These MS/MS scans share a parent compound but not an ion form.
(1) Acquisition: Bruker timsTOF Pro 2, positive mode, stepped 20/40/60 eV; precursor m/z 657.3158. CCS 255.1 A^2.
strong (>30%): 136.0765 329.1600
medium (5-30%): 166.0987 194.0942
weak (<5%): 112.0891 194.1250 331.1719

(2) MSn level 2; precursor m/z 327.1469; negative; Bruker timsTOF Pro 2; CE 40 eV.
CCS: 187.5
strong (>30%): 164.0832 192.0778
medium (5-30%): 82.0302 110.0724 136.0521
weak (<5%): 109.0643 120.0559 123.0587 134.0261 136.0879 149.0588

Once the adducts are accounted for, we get 328.1543 from 657.3158 as [2M+H]+, 328.1542 from 327.1469 as [M-H]-.
Q: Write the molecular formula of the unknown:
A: C17H20N4O3
Q: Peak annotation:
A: from the [2M+H]+ precursor, 329.1600 C17H21N4O3+, 194.0942 C9H12N3O2+, 166.0987 C8H12N3O+, 136.0765 C8H10NO+
Q: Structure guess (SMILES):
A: COc1ccc(N2CC(C(=O)Nc3c(C)n[nH]c3C)CC2=O)cc1
